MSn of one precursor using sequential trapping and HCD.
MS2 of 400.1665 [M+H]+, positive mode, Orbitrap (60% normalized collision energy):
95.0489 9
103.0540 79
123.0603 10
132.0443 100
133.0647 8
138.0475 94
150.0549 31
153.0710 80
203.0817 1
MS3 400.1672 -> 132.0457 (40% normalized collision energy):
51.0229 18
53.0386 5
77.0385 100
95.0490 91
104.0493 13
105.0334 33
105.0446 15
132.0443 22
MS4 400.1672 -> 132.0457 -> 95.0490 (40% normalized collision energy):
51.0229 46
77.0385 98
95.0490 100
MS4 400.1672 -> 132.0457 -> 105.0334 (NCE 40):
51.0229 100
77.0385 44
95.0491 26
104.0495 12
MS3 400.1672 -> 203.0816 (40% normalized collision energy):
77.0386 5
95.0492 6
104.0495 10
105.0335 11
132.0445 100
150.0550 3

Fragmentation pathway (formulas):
C21H23FN3O4+ -(C10H12FNO2)-> C11H11N2O2+
Molecular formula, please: C21H22FN3O4. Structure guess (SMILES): CCn1c(=O)c2ccccc2n(CC(=O)NC(C)c2cc(F)ccc2OC)c1=O.
